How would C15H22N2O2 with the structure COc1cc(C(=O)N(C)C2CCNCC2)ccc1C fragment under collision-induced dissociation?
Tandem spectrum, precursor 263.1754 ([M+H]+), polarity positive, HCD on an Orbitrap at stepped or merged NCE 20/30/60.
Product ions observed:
	263.176; 469 "C15H23N2O2+"
	180.102; 256 "C10H14NO2+"
	149.060; 999 "C9H9O2+"
	139.075; 198
	121.065; 36 "C8H9O+"
	109.064; 93 "C7H9O+"
	106.041; 38 "C7H6O+"
	95.049; 89 "C6H7O+"
	91.054; 406 "C7H7+"
	84.081; 629 "C5H10N+"
	56.049; 98 "C3H6N+"
	55.054; 154 "C4H7+"
